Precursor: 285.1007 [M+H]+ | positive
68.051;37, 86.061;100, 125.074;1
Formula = C13H17ClN2O3
Precursor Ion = C13H18ClN2O3+
Fragments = 86.061 C4H8NO+, 68.051 C4H6N+
Smiles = O=C(NCCOc1cccc(Cl)c1)C1CC(O)CN1
Instrument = Bruker timsTOF Pro 2
Collision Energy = 60 eV
Ccs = 161.4
